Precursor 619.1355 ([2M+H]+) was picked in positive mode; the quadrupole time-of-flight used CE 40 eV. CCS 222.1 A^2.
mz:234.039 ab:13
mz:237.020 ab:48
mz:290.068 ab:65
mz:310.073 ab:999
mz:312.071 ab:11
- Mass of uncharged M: 309.0646
- Based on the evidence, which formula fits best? C12H14F3NO3S
- Predicted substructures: amide, sulfone, benzene ring, trifluoromethyl
- Annotation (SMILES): CCC(=O)NCc1cc(C(F)(F)F)cc(S(C)(=O)=O)c1
- What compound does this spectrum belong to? N-{[3-methanesulfonyl-5-(trifluoromethyl)phenyl]methyl}propanamide
